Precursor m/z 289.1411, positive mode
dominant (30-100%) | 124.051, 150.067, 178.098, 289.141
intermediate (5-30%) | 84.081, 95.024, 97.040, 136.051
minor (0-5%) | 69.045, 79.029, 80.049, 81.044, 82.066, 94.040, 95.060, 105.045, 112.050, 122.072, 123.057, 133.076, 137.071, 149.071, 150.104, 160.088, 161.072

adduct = [M+H]+
formula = C13H16N6O2
name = N-[1-(3-oxo-3,4-dihydropyrazin-2-yl)piperidin-3-yl]-1H-pyrazole-3-carboxamide
smiles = O=C(NC1CCCN(c2ncc[nH]c2=O)C1)c1cc[nH]n1
instrument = Bruker timsTOF Pro 2
collision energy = stepped 20/40/60 eV
ccs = 163.2
